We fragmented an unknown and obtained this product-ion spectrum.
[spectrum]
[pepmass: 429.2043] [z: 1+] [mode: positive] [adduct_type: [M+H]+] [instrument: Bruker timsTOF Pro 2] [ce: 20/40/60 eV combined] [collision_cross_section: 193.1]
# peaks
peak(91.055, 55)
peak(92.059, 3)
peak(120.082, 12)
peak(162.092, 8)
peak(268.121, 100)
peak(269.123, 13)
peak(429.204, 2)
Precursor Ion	C24H25N6O2+
Fragments	268.121 C14H14N5O+; 162.092 C10H12NO+; 120.082 C8H10N+; 91.055 C7H7+
Diagnostic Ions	91.055 = benzyl/tropylium
Formula	C24H24N6O2
Groups	amide; benzene ring; pyrimidine
Smiles	CC(=O)Nc1cccc(C(C)N(Cc2ccccc2)C(=O)c2nc3nccc(C)n3n2)c1
